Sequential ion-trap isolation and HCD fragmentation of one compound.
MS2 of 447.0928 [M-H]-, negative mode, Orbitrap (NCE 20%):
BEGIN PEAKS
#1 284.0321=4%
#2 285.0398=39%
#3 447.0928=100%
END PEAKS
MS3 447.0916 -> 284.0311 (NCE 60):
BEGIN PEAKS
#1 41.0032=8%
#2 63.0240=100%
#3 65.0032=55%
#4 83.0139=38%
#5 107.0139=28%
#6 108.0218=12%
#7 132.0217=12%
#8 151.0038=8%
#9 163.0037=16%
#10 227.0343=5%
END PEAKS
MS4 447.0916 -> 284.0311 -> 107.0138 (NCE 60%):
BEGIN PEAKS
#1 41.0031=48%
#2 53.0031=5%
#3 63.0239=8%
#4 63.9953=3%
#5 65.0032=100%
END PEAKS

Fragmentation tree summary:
C21H19O11- -(C6H11O5)-> C15H8O6- -(C9H5O4)-> C6H3O2-
Molecular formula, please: C21H20O11
Structure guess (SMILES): O=c1c(O)c(-c2ccc(O)cc2)oc2cc(OC3OC(CO)C(O)C(O)C3O)cc(O)c12
